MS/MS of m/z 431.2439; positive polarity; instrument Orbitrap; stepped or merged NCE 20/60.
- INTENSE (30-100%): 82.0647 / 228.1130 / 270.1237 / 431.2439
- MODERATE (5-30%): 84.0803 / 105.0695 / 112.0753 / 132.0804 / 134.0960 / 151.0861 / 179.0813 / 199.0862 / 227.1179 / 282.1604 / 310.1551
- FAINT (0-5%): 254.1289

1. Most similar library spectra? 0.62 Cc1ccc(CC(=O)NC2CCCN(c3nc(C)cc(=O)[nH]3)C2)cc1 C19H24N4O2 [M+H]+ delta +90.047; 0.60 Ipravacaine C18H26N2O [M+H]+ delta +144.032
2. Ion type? [M+H]+
3. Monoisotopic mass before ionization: 430.2369
4. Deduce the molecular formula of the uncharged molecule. C26H30N4O2
5. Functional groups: amide; benzene ring; piperidine; pyrimidine
6. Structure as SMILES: C(CNC(=O)C1CCN(c2cc(Oc3cc(C)cc(C)c3)ncn2)CC1)c1ccccc1
